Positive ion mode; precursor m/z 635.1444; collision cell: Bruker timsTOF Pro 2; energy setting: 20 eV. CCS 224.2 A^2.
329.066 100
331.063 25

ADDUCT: [2M+Na]+
NEUTRAL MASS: 306.0771
FORMULA: C15H15ClN2O3
